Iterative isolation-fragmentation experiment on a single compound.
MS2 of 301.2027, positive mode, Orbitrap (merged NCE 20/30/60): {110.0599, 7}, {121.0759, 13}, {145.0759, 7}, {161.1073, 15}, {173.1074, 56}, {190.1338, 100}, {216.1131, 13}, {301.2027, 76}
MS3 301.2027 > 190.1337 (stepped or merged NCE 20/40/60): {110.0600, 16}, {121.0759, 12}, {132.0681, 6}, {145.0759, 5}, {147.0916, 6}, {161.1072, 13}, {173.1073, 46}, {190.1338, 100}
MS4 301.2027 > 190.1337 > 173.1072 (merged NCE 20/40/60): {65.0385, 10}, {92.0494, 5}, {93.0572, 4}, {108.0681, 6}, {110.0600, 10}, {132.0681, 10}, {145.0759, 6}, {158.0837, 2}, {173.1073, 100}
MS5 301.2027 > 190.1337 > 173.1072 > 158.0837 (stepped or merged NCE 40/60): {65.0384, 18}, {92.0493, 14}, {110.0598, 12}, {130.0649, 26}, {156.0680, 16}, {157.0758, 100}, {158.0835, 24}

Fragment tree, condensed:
C17H25N4O+ -(C6H9NO)-> C11H16N3+ -(H3N)-> C11H13N2+ -(CH3)-> C10H10N2+
Adduct	[M+H]+
Formula	C17H24N4O
Smiles	CC(NC(=O)N1Cc2cccnc2N2CCCC2C1)C1CC1
